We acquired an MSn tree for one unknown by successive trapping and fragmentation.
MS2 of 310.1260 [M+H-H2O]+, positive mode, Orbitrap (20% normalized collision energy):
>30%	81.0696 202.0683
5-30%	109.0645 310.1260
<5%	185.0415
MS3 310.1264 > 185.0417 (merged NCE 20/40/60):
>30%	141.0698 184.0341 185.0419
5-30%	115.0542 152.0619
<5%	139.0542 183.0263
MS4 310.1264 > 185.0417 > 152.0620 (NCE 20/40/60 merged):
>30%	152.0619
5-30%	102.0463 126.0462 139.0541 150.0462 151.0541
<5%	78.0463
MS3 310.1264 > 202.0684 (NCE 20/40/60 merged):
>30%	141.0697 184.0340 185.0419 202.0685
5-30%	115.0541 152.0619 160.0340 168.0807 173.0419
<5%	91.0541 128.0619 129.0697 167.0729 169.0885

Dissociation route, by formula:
C19H20NOS+ -(C7H11NO)-> C12H9S+ -(HS)-> C12H8+
C19H20NOS+ -(C7H8O)-> C12H12NS+
Q: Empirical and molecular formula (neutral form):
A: C19H21NO2S
Q: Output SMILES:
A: c1cc(-c2cccs2)ccc1C(O)CNC(=O)C1CC=CCC1
